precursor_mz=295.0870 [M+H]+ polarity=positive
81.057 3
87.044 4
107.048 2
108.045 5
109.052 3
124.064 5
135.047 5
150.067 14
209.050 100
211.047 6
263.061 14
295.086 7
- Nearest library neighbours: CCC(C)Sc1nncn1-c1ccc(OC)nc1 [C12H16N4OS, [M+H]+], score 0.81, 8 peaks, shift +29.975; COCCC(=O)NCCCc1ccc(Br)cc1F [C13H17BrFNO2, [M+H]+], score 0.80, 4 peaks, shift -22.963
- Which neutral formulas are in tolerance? C9H15FN4O4S (-0.3 ppm), C12H14N4O3S (+3.6 ppm), C9H18N4O3S2 (-7.9 ppm), C7H14F4N4O2S (+8.0 ppm); 51 CHNOPSFCl formulas within 10 ppm
- MolecularFormula: C12H14N4O3S
- Can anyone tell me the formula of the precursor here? C12H15N4O3S+
- Structure, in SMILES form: COC(=O)CCSc1nncn1-c1ccc(OC)nc1
- Which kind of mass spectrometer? Bruker timsTOF Pro 2
- Energy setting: 20/40/60 eV combined
- CCS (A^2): 162.7
